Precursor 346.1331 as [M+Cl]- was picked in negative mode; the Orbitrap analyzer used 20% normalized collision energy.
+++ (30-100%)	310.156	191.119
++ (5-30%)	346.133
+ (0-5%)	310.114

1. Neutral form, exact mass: 311.1634
2. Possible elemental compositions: C10H23ClFN7O (+0.1 ppm), C18H21N3O2 (+1.0 ppm), C8H19F2N9O2 (+2.3 ppm); 14 CHNOPSFCl formulas within 5 ppm
3. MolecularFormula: C18H21N3O2
4. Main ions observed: 310.156 C18H20N3O2-, 191.119 C11H15N2O-
5. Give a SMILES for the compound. CC(C)(C)N(NC(=O)Nc1ccccc1)C(=O)c1ccccc1
